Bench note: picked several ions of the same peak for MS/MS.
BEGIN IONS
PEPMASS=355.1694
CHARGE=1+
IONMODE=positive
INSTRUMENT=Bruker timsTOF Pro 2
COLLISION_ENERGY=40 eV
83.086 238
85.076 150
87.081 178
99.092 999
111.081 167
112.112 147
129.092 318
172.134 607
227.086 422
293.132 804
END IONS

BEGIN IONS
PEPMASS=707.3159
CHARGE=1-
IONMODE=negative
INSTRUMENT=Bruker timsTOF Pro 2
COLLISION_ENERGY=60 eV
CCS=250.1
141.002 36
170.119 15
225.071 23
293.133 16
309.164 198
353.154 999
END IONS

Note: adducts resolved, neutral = 354.1621 from 355.1694 as [M+H]+; 354.1616 from 707.3159 as [2M-H]-.
1. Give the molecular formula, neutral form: C17H26N2O4S
2. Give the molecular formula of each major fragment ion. from the [2M-H]- precursor, 353.154 C17H25N2O4S-, 309.164 C16H25N2O2S-, 141.002 C6H5O2S-
3. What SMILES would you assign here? C(C(=O)O)C(C)(C)CCN1CCN(S(=O)(=O)c2ccccc2)CC1
